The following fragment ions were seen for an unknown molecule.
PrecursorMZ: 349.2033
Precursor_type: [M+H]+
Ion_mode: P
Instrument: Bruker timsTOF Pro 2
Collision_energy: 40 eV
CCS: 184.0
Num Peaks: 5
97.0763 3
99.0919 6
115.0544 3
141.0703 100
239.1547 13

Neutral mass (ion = [M+H]+): 349.2033 - 1.0073 = 348.1960 Da.
Searched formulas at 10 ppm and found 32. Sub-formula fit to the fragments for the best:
C18H25FN4O2 -0.4 ppm, 100%
C21H24N4O +2.9 ppm, 100%
C14H21FN10 +7.3 ppm, 100%
Fragment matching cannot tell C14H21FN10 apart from C21H24N4O; the correct formula is C21H24N4O (+2.9 ppm, RDBE 12).
Going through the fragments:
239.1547 C16H19N2+, loss of C5H6N2O
141.0703 C11H9+, loss of C10H16N4O
99.0919 C5H11N2+, loss of C16H14N2O
Output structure c1ccc2c(CN3CCN(Cc4nnc(C5CC5)o4)CC3)cccc2c1, formula C21H24N4O.
